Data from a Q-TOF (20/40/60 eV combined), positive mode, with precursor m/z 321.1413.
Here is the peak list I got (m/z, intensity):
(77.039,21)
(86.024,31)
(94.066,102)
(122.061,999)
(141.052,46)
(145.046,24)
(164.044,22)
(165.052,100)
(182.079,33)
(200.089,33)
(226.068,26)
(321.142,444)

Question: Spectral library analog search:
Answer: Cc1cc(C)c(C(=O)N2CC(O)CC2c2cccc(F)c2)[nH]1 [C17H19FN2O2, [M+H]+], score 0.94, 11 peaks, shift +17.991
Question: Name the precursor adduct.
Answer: [M+H]+
Question: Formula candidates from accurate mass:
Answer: C12H24N4O2S2 (-0.1 ppm), C10H18F2N8S (-0.9 ppm), C19H22ClFO (-0.9 ppm), C17H18F2N2O2 (+1.2 ppm); 46 CHNOPSFCl formulas within 10 ppm
Question: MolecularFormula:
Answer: C17H18F2N2O2
Question: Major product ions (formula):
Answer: 200.089 C10H12F2NO+; 182.079 C10H10F2N+; 165.052 C10H7F2+; 141.052 C8H7F2+; 86.024 C3H4NO2+
Question: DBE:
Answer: 9
Question: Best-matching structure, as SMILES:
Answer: c1(C)cc(C)c(C(=O)N2CC(O)CC2c2ccc(F)c(F)c2)[nH]1
